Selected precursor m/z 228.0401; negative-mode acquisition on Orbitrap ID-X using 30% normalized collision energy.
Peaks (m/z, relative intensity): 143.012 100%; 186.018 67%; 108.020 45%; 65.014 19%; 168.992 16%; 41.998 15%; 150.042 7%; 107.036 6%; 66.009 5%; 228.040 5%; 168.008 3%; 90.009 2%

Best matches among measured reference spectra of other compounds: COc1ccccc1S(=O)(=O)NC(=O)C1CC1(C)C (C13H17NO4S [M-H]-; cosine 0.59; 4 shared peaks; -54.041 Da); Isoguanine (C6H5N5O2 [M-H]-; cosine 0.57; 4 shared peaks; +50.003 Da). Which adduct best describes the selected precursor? [M-H]-. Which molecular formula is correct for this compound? C6H8ClN7O. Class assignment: Diazines / Pyrazines. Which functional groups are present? guanidine; aryl chloride. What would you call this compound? Amiloride. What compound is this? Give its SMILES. Clc1nc(C(=O)N=C(N)N)c(N)nc1N.
